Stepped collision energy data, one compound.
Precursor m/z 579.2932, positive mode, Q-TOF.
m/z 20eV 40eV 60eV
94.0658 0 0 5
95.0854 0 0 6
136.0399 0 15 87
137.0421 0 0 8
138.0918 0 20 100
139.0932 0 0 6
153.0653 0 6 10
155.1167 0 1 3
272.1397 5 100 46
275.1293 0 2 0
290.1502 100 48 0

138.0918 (C8H12NO+) becomes the base peak at high energy, while 290.1502 (C15H20N3O3+) holds that role at low energy.
So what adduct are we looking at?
[2M+H]+
Product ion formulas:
290.1502 C15H20N3O3+; 272.1397 C15H18N3O2+; 138.0918 C8H12NO+; 136.0399 C7H6NO2+
Elemental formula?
C15H19N3O3
Give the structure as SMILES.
Cc1ccc(C(=O)NC2CCC(=O)NC23CCC3)c(=O)[nH]1
